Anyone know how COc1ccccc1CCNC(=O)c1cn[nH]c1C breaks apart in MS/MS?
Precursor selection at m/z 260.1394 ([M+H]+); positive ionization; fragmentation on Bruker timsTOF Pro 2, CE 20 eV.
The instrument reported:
- large, over 30%: 152.1077,135.0811,109.0405
- medium, 5 to 30%: 260.1401
- small, up to 5%: 105.0709
Collision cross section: 160.1
